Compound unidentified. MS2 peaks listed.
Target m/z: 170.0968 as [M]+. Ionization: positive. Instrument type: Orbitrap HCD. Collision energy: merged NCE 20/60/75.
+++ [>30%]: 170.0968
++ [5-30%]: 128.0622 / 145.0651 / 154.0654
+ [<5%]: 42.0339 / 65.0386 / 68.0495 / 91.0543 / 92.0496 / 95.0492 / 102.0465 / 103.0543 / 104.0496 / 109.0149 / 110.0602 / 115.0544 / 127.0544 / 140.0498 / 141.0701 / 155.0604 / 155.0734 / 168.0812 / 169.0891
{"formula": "C12H12N+", "class": "Organoheterocyclic compounds > Pyridines and derivatives > Phenylpyridines", "name": "Cyperquat", "smiles": "C[n+]1ccc(-c2ccccc2)cc1"}
